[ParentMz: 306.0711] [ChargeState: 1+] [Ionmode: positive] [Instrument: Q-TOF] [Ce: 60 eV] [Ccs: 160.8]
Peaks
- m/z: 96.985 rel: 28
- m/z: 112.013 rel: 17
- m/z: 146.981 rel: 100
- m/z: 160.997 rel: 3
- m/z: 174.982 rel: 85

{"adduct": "[M+H]+", "neutral_mass": "305.0630", "precursor_ion": "C13H15ClF2NO3+", "formula": "C13H14ClF2NO3", "smiles": "COC1CC(CO)N(C(=O)c2cc(F)c(F)cc2Cl)C1", "name": "[(2S,4S)-1-(2-chloro-4,5-difluorobenzoyl)-4-methoxypyrrolidin-2-yl]methanol"}
